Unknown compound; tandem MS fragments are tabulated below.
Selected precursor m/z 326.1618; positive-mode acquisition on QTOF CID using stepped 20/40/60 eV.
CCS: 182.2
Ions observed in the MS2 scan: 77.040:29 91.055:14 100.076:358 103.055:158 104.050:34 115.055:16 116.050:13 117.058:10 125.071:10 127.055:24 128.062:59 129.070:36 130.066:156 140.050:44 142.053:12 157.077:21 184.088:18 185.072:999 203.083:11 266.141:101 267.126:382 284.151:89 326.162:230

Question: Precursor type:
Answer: [M+H]+
Question: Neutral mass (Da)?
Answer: 325.1539
Question: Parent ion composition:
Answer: C17H20N5O2+
Question: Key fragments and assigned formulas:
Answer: 267.126 C15H15N4O+; 266.141 C15H16N5+; 100.076 C5H10NO+
Question: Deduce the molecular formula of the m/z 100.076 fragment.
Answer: C5H10NO+
Question: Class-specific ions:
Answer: 77.040 = phenyl
Question: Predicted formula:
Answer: C17H19N5O2
Question: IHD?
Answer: 11
Question: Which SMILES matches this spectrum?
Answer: CC(=O)NC(C)(C)c1noc(-c2[nH]nc(-c3ccccc3)c2C)n1
